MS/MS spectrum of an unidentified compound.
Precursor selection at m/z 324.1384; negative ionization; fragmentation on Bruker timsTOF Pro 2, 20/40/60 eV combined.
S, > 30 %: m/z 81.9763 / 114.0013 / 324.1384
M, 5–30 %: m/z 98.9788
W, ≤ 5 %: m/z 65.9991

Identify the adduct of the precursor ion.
[M-H]-
Identify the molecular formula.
C15H23N3O3S
Deduced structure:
C(=O)(NC1CC(N2CCOCC2)C1(C)C)c1cc(OC)ns1
